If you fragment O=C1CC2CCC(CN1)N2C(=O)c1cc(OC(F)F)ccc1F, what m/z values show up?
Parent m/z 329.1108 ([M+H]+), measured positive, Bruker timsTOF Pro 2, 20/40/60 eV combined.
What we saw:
>30%: 139.019 [C7H4FO2+] 189.016 [C8H4F3O2+] 287.100 [C13H14F3N2O2+] 311.100 [C15H14F3N2O2+] 329.111 [C15H16F3N2O3+]
5-30%: 77.039 [C6H5+] 79.054 [C6H7+] 80.049 [C5H6N+] 82.065 [C5H8N+] 111.025 [C6H4FO+] 113.020 [C6H3F2+] 123.092 [C7H11N2+] 206.042 [C8H7F3NO2+] 261.104 [C14H14FN2O2+] 312.087 [C15H13F3NO3+]
<5%: 309.105 [C15H15F2N2O3+]
